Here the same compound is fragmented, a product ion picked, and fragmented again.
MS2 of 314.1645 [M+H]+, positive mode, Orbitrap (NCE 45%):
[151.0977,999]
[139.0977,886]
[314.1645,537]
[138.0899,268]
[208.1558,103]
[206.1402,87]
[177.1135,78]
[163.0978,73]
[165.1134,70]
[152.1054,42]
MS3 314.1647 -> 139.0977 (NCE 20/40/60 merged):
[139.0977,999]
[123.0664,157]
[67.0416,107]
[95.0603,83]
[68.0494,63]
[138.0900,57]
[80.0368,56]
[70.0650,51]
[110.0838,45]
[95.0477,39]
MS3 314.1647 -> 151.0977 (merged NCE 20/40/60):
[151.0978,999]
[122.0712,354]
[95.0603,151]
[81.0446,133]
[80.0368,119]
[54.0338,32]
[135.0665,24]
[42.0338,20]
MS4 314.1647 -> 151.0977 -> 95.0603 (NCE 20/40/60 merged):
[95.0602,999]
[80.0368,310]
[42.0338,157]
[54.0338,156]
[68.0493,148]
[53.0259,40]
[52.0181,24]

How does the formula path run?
C13H24N5O2S+ -(C7H13NO2S)-> C6H11N4+
C13H24N5O2S+ -(C6H13NO2S)-> C7H11N4+ -(C2H4N2)-> C5H7N2+
Formula: C13H23N5O2S
Smiles: CCCS(=O)(=O)N1CCN(c2cc(N(C)C)cnn2)CC1
